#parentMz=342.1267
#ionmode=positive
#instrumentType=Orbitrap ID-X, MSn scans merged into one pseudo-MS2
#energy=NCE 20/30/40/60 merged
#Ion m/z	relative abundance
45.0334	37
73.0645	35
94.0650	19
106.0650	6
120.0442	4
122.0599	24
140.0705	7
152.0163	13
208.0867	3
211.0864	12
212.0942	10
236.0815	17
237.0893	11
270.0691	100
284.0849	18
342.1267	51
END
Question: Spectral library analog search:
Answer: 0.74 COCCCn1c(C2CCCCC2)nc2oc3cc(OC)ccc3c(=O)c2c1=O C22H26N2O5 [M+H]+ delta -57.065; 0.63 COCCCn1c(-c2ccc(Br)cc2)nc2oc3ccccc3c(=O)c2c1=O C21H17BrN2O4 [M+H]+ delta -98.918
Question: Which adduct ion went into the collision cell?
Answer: [M+H-H2O]+
Question: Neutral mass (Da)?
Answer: 359.1304
Question: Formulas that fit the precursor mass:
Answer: C15H25ClF3NOS (+0.7 ppm), C18H21N3O3S (-1.0 ppm), C9H23FN7O3PS (-1.4 ppm), C19H14FN7 (+1.4 ppm); 39 CHNOPSFCl formulas within 5 ppm
Question: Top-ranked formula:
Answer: C18H21N3O3S
Question: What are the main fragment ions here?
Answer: 284.0849 C15H14N3OS+, 270.0691 C14H12N3OS+, 152.0163 C7H6NOS+, 122.0599 C7H8NO+, 106.0650 C7H8N+, 94.0650 C6H8N+, 73.0645 C4H9O+, 45.0334 C2H5O+
Question: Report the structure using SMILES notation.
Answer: c12ccccc1nc([S+]([O-])Cc1nccc(OCCCOC)c1C)[nH]2
Question: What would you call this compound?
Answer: Rabeprazole
